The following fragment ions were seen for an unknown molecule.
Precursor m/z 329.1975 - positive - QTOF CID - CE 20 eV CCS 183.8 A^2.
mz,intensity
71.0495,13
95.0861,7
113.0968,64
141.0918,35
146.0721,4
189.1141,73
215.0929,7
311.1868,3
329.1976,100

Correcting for [M+H]+, the parent compound comes out at 329.1975 - 1.0073 = 328.1902 Da.
Of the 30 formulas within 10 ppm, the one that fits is C18H24N4O2 (+0.9 ppm, RDBE 9).
Main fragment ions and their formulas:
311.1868 C18H23N4O+, loss of water (H2O)
215.0929 C11H11N4O+, loss of C7H14O
189.1141 C10H13N4+, loss of C8H12O2
146.0721 C8H8N3+, loss of C10H17NO2
141.0918 C8H13O2+, loss of C10H12N4
113.0968 C7H13O+, loss of C11H12N4O
95.0861 C7H11+, loss of C11H14N4O2
71.0495 C4H7O+, loss of C14H18N4O
The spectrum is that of 6-[4-(2-ethyloxane-3-carbonyl)piperazin-1-yl]pyridine-3-carbonitrile, C18H24N4O2, SMILES C1CN(C(=O)C2CCCOC2CC)CCN1c1ccc(C#N)cn1.
